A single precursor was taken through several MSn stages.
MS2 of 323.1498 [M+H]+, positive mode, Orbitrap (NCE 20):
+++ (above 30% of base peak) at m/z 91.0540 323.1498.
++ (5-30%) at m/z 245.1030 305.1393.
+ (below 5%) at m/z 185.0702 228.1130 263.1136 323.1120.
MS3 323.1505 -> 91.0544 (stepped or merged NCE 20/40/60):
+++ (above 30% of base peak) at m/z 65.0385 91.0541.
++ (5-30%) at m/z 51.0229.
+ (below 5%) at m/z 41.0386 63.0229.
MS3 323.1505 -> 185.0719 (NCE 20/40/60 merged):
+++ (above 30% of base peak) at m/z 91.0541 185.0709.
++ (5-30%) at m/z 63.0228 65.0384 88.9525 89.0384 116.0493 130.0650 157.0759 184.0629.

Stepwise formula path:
C18H19N4O2+ -(C11H12N4O2)-> C7H7+
FORMULA	C18H18N4O2
SMILES	O=C1CC(Cn2ccn3nccc3c2=O)CN1Cc1ccccc1
